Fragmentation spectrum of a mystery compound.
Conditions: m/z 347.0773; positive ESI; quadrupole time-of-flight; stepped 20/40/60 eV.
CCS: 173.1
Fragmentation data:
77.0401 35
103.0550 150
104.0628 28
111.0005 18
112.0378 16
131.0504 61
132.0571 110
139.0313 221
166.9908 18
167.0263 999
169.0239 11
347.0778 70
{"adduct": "[M+H]+", "formula": "C15H14ClF3N2O2", "smiles": "N#CCCN(CC(F)(F)F)C(=O)C1CCOc2ccc(Cl)cc21", "name": "6-chloro-N-(2-cyanoethyl)-N-(2,2,2-trifluoroethyl)-3,4-dihydro-2H-1-benzopyran-4-carboxamide"}
